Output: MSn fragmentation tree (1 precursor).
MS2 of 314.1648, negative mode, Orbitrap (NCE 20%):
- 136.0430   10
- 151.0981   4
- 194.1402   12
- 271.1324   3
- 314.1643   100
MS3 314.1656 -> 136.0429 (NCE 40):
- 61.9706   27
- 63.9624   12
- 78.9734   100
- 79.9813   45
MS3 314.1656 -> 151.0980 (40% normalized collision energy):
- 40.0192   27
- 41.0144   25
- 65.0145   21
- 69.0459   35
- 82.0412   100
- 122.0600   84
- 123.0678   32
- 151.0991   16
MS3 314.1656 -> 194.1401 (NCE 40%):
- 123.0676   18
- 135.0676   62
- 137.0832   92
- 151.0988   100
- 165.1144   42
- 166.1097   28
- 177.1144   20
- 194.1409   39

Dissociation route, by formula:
C13H24N5O2S- -(C9H14N4)-> C4H10NO2S-
C13H24N5O2S- -(C6H13NO2S)-> C7H11N4-
C13H24N5O2S- -(C4H8O2S)-> C9H16N5-
Question: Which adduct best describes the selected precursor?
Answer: [M-H]-
Question: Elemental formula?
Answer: C13H25N5O2S
Question: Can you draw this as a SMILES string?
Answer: CCCCS(=O)(=O)NCCNc1cc(NCC)nc(C)n1
